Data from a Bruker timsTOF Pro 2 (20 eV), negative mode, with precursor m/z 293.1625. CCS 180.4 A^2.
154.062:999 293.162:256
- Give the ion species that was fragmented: [M-H]-
- Possible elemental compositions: C14H22N4O3 (+2.0 ppm), C14H30O2S2 (+3.6 ppm), C12H19FN8 (-6.4 ppm); 13 CHNOPSFCl formulas within 10 ppm
- What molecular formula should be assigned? C14H22N4O3
- Interpreted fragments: 154.062 C6H8N3O2-
- 2D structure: COC(=O)c1cc(NC(=O)NCC2(C(C)C)CC2)n(C)n1
- Assigned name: methyl 1-methyl-5-[({[1-(propan-2-yl)cyclopropyl]methyl}carbamoyl)amino]-1H-pyrazole-3-carboxylate
